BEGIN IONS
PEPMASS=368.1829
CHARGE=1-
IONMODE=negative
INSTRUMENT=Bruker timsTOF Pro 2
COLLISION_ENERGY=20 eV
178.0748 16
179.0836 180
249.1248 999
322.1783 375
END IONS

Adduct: [M+HCOO]-. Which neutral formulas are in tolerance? C16H25N3O4 (+0.6 ppm), C14H27F2N3OS (+1.3 ppm), C14H22FN7O (-7.1 ppm), C16H26ClN5 (-9.2 ppm); 24 CHNOPSFCl formulas within 10 ppm. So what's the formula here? C16H25N3O4. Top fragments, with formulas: 322.1783 C16H24N3O4-, 249.1248 C13H17N2O3-, 179.0836 C9H11N2O2-. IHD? 6. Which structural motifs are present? amide, alcohol, piperidine. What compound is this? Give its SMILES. CNC(=O)CC1(O)CCCN(C(=O)c2c(C)noc2C(C)C)C1.
